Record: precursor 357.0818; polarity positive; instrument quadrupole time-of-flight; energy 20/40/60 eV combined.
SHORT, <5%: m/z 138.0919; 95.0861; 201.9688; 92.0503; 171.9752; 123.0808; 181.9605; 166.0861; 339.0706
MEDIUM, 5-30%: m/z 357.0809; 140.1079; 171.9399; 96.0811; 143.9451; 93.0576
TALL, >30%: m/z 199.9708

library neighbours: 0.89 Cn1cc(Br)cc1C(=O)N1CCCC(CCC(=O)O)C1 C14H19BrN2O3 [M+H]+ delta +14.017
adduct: [M+H]+
formula: C15H21BrN2O3
fragments: 199.9708 C7H7BrNO+; 171.9399 C5H3BrNO+; 140.1079 C8H14NO+
groups: carboxylic acid; amide; piperidine; aryl bromide
smiles: c1c(Br)cn(CC)c1C(=O)N1CCCC(CCC(=O)O)C1
